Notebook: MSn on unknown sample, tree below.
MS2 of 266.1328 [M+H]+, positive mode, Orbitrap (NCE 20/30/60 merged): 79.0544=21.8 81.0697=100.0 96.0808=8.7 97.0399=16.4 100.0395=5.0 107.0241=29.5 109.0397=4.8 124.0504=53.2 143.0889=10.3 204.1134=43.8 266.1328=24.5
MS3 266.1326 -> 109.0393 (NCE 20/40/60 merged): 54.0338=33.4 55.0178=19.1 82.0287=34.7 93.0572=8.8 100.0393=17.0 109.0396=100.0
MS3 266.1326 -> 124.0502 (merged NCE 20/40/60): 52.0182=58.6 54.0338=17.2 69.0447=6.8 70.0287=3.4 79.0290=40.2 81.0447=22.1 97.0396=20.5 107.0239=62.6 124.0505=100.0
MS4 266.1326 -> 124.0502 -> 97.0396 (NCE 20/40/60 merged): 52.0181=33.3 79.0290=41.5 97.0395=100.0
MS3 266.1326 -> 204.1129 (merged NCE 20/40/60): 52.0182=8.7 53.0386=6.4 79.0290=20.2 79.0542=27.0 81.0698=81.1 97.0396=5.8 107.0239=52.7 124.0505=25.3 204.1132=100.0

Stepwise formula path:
C13H20N3OS+ -(C8H15NS)-> C5H5N2O+
C13H20N3OS+ -(C8H14S)-> C5H6N3O+ -(CHN)-> C4H5N2O+
C13H20N3OS+ -(C2H6S)-> C11H14N3O+
FORMULA	C13H19N3OS
SMILES	C(C)SC1CCCC(NC(=O)c2cncnc2)C1
